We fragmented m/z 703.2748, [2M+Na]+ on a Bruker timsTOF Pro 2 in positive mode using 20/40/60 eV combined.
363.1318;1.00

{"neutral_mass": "340.1423", "formula": "C19H20N2O4", "precursor_ion": "C38H40N4NaO8+", "fragments": "363.1318 C19H20N2NaO4+"}
